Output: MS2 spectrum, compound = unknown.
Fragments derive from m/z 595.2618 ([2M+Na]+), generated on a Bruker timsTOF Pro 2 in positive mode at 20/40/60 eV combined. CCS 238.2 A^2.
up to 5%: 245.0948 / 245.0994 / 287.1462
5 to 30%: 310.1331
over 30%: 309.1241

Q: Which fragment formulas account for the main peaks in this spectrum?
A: 309.1241 C13H22N2NaO3S+
Q: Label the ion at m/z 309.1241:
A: C13H22N2NaO3S+
Q: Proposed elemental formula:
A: C13H22N2O3S
Q: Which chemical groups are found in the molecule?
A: sulfonamide; pyridine
Q: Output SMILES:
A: CCCCS(=O)(=O)NCc1ccc(OC(C)C)nc1
